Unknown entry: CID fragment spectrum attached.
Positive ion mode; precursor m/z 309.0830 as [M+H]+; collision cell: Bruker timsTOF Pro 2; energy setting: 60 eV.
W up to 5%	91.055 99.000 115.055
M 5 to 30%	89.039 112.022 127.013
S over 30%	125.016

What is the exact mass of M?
308.0750
What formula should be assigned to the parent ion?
C15H18ClN2OS+
Peak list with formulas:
125.016 C7H6Cl+, 115.055 C9H7+, 112.022 C5H6NS+
Which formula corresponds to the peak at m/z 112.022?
C5H6NS+
To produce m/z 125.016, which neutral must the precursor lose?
C8H12N2OS
Key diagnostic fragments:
125.016 = chlorobenzyl
Anyone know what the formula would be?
C15H17ClN2OS
What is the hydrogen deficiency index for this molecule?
8
Functional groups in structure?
amide; benzene ring; thiazole; aryl chloride
Please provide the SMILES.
CC(C)(C(=O)NCCc1nccs1)c1ccccc1Cl
